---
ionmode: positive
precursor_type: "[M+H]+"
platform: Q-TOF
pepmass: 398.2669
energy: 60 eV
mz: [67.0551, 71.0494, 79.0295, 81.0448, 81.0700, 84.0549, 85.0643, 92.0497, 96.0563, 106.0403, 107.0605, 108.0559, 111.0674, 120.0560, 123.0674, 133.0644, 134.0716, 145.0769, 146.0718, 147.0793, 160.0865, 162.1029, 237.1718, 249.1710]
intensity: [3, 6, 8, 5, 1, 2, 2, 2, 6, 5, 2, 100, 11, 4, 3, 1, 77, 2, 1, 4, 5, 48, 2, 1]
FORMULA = C21H31N7O
GROUPS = aniline nitrogen, piperidine, pyrimidine
SMILES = CC(C)C1OCCCC1Nc1cc(NC2CCN(c3ncccn3)CC2)ncn1
